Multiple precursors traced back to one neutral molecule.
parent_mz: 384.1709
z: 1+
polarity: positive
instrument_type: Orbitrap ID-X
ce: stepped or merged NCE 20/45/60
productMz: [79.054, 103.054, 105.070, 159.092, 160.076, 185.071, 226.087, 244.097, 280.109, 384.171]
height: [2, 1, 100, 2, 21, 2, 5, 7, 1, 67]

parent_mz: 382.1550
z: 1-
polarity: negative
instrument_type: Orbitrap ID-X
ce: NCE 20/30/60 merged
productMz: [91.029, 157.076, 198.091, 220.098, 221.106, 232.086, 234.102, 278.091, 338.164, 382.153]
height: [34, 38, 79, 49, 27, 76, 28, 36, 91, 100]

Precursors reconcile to 383.1636 from 384.1709 as [M+H]+, 383.1623 from 382.1550 as [M-H]-.
Q: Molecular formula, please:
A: C24H21N3O2
Q: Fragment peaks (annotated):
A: from the [M+H]+ precursor, 226.087 C14H12NO2+, 105.070 C8H9+
Q: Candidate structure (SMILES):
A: Cc1cc(NC(=O)c2cccn(Cc3ccccc3C)c2=O)c2ccccc2n1
